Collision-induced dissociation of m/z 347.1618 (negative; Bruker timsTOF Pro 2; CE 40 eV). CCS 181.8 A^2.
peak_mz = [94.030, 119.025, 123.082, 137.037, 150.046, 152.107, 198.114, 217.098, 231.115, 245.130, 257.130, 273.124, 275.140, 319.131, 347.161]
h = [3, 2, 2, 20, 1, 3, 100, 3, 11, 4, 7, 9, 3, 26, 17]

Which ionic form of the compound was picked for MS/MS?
[M-H]-
Neutral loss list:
C2H4 (ethylene) to 319.131
Based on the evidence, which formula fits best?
C18H24N2O5
2D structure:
CCOc1cccnc1C(=O)N1CCC(C2CCC(C(=O)O)O2)CC1
